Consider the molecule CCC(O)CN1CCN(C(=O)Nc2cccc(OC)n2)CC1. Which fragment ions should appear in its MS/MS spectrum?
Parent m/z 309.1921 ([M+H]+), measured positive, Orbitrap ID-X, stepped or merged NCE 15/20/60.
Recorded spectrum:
m/z (Th), Abundance
56.050, 6
70.065, 6
93.021, 5
98.097, 2
99.092, 3
108.045, 5
112.112, 3
126.055, 47
137.035, 5
141.139, 5
151.050, 75
159.149, 100
